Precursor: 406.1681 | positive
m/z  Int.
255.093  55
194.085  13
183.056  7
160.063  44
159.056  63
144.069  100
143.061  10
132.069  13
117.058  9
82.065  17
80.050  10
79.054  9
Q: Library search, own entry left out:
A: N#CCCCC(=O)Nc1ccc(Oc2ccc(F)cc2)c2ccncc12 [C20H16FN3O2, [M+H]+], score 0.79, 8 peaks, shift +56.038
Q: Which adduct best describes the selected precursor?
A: [M+H]+
Q: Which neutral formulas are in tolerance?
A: C22H20FN5O2 (+1.8 ppm), C16H30F3NO3S2 (-2.7 ppm), C19H24ClF4N3 (+3.3 ppm), C22H29ClNO2P (-4.0 ppm), C21H28ClN3OS (-8.2 ppm); 119 CHNOPSFCl formulas within 10 ppm
Q: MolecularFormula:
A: C22H20FN5O2
Q: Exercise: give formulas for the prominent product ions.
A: 255.093 C15H12FN2O+; 159.056 C9H7N2O+; 82.065 C5H8N+; 80.050 C5H6N+; 79.054 C6H7+
Q: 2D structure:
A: O=C(CCCCc1c[nH]nn1)Nc1ccc(Oc2ccc(F)cc2)c2ccncc12
Q: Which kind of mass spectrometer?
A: Bruker timsTOF Pro 2
Q: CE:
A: 60 eV
Q: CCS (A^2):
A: 197.6
